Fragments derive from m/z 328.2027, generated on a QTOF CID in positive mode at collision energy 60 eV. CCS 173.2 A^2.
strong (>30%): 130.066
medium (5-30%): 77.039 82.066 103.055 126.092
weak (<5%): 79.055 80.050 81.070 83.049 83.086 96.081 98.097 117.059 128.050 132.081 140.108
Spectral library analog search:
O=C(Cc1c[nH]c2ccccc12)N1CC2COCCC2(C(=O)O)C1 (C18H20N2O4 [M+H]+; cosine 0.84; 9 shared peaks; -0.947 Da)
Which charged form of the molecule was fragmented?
[M+H]+
Neutral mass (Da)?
327.1947
Best-fit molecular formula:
C19H25N3O2
Peak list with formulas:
140.108 C8H14NO+, 130.066 C9H8N+, 128.050 C9H6N+, 126.092 C7H12NO+, 83.086 C6H11+, 83.049 C5H7O+, 82.066 C5H8N+, 77.039 C6H5+
What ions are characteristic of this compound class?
77.039 = phenyl
Candidate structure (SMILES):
CNC(=O)CC1CCN(C(=O)CCn2ccc3ccccc32)CC1
Structure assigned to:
2-{1-[3-(1H-indol-1-yl)propanoyl]piperidin-4-yl}-N-methylacetamide
